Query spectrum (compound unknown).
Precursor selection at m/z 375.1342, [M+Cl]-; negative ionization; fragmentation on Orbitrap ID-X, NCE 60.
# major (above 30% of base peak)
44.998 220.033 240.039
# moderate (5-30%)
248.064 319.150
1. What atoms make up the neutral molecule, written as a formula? C19H23F3O2
2. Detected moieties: phenol, benzene ring, trifluoromethyl, long alkyl chain
3. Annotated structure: c1c(O)c(O)cc2c1C(C(F)(F)F)=CC2=CCCCCCCCC
4. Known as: (E/Z)-E64FC26
